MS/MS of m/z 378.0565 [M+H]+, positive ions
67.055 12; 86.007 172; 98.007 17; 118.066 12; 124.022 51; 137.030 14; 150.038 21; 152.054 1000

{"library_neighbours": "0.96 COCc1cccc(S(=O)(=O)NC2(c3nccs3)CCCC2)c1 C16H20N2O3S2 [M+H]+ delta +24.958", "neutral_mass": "377.0480", "formula": "C14H14F3N3O2S2", "fragments": "124.022 C6H6NS+", "smiles": "O=S(=O)(NC1(c2nccs2)CCCC1)c1ccc(C(F)(F)F)nc1", "instrument": "Bruker timsTOF Pro 2", "collision_energy": "40 eV"}
